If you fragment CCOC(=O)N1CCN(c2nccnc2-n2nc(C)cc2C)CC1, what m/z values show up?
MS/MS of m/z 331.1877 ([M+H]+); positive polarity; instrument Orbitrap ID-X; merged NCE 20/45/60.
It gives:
above 30% of base peak at m/z 331.187,216.125.
5-30% at m/z 285.146,175.098,134.071,161.082,88.039,259.167,148.087.
below 5% at m/z 70.065,147.066,120.055,214.109,42.034,68.049.
